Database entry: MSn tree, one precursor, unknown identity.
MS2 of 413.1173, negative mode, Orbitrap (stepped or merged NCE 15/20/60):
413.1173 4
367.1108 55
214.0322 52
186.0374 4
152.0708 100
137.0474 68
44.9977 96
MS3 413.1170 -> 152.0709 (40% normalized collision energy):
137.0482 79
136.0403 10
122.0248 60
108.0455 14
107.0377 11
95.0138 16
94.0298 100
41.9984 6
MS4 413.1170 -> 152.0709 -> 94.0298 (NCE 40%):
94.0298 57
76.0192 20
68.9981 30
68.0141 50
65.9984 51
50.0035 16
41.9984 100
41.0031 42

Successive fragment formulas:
C21H21N2O5S- -(C13H11NO3S)-> C8H10NO2- -(C3H6O)-> C5H4NO-
Adduct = [M+HCOO]-
Formula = C20H20N2O3S
Smiles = COc1cc(NC(=O)NCc2ccccc2-c2ccsc2)cc(OC)c1
